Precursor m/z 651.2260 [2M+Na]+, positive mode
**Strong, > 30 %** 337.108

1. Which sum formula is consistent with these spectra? C16H15FN4O2
2. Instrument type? Bruker timsTOF Pro 2
3. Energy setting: 20 eV
4. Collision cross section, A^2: 250.9
